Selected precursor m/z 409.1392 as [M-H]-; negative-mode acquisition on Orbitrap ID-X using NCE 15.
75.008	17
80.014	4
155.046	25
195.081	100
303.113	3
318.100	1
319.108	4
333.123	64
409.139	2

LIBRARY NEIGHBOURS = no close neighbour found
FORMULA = C22H22N2O6
FRAGMENTS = 333.123 C20H17N2O3-; 195.081 C14H11O-; 155.046 C6H7N2O3-
CLASS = Benzenoids > Benzene and substituted derivatives > Diphenylmethanes
SMILES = COc1cc(OC)nc(OC(C(=O)O)C(OC)(c2ccccc2)c2ccccc2)n1
NAME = Darusentan
